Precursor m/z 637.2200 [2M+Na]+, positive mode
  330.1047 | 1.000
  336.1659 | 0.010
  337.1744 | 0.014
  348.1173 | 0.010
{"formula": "C15H18FN3OS", "instrument": "Bruker timsTOF Pro 2", "collision_energy": "stepped 20/40/60 eV", "ccs": "234.5"}
